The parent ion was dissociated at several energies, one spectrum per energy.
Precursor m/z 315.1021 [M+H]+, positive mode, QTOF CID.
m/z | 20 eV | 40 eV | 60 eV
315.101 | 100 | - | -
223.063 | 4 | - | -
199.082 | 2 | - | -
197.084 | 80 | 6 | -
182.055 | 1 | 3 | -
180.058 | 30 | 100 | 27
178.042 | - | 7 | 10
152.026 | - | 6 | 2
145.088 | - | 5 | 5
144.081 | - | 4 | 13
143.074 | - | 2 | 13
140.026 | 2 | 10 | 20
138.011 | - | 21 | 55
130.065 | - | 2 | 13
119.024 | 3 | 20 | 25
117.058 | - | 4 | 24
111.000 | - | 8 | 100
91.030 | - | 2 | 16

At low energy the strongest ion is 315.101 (C16H16ClN4O+), but at high energy 111.000 (C6H4Cl+) outgrows it.
Q: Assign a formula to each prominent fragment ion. 197.084 C10H14ClN2+, 180.058 C10H11ClN+, 144.081 C10H10N+, 143.074 C10H9N+, 140.026 C7H7ClN+, 138.011 C7H5ClN+, 130.065 C9H8N+, 119.024 C6H3N2O+. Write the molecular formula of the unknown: C16H15ClN4O. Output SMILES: Clc1cccc(N2CCC(NC(=O)c3cc(C#N)c[nH]3)C2)c1.
